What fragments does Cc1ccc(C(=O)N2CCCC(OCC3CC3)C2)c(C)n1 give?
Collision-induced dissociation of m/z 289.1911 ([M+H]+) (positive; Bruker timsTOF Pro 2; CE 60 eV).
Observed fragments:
#peak_mz INTENSITY assignment
106.0657 100 C7H8N+
77.0393 34 C6H5+
79.0550 30 C6H7+
134.0607 16 C8H8NO+
91.0424 9 C6H5N+
108.0814 8 C7H10N+
136.0764 7 C8H10NO+
93.0577 5 C6H7N+
